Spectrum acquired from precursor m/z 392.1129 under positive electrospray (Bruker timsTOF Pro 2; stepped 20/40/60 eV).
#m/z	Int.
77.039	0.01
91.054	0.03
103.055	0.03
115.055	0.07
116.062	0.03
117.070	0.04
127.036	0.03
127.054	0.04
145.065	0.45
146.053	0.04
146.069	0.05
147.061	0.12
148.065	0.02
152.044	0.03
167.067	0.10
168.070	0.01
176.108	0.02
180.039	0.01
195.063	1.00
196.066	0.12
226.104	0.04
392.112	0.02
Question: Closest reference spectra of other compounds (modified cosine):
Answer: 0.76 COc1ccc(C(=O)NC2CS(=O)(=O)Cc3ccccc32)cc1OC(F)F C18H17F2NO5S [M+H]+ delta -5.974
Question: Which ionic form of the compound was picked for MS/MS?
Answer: [M+H]+
Question: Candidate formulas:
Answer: C11H21F3N5O3PS (+0.4 ppm), C20H19F2NO3S (+0.6 ppm), C12H15F2N7O6 (+1.1 ppm); 139 CHNOPSFCl formulas within 10 ppm
Question: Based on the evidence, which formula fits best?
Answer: C20H19F2NO3S
Question: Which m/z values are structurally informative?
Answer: 91.054 = benzyl/tropylium
Question: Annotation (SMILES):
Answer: c1(C(=O)N(C)C2CS(=O)(=O)c3ccccc32)ccc(C2(C)CC2(F)F)cc1
